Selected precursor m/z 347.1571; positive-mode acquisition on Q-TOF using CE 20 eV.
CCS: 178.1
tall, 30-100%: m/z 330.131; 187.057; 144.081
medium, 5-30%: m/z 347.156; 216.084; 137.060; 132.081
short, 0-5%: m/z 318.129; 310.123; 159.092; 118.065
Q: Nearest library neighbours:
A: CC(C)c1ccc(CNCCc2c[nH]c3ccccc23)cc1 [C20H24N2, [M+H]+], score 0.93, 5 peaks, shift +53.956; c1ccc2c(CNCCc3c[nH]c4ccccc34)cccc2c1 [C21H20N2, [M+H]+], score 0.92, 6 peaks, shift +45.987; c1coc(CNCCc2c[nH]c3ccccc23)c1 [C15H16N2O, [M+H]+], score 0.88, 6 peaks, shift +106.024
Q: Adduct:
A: [M+H]+
Q: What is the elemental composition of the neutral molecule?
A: C19H20F2N2O2
Q: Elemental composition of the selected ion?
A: C19H21F2N2O2+
Q: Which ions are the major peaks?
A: 330.131 C19H18F2NO2+; 187.057 C9H9F2O2+; 132.081 C9H10N+
Q: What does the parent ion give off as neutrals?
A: H3N (ammonia) to 330.131
Q: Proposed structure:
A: COc1cc(CNCCc2c[nH]c3ccccc23)ccc1OC(F)F
